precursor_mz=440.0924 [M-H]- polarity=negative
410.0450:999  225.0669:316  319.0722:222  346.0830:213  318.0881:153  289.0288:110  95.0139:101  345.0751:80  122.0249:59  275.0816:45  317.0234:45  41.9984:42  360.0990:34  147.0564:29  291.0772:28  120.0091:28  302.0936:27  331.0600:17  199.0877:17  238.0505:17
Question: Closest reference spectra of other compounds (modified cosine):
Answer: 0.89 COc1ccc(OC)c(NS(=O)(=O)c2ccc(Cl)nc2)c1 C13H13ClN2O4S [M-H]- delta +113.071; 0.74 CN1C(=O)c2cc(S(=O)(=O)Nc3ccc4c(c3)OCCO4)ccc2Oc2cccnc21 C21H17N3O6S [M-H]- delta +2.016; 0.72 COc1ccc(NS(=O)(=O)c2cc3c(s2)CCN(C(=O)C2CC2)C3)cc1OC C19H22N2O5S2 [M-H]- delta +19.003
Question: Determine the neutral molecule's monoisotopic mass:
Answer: 441.0995
Question: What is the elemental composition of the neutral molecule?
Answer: C21H19N3O6S
Question: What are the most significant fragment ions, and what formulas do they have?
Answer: 410.0450 C19H12N3O6S-; 289.0288 C13H9N2O4S-; 225.0669 C13H9N2O2-; 41.9984 CNO-
Question: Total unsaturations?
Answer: 14
Question: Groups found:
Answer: lactam; methoxy; aniline nitrogen; sulfonamide; benzene ring; pyridine
Question: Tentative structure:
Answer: COc1ccc(OC)c(NS(=O)(=O)c2ccc3c(c2)C(=O)N(C)c2ncccc2O3)c1
Question: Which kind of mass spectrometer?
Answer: Orbitrap ID-X
Question: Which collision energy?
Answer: 60% (normalized)
